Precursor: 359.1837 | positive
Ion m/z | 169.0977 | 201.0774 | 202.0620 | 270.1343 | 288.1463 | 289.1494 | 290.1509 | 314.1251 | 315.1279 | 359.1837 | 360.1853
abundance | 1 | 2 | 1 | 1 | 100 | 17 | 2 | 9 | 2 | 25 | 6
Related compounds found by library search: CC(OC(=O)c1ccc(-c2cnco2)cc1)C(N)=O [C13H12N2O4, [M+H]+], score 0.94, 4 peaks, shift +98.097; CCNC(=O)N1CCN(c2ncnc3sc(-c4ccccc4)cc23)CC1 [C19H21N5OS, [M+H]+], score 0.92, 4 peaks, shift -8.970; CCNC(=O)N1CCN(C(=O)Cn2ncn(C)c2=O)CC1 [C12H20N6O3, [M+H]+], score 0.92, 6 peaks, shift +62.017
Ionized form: [M+H]+
Mass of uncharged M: 358.1753
State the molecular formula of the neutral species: C17H22N6O3
Identify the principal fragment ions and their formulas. 314.1251 C15H16N5O3+; 288.1463 C14H18N5O2+
functional_groups: amide, urea, pyridine, pyrrolidine
SMILES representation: C1CC(NC(=O)CCc2nc(-c3ccccn3)no2)CN1C(=O)NCC
Instrument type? Bruker timsTOF Pro 2
Energy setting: 20 eV
CCS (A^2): 179.1
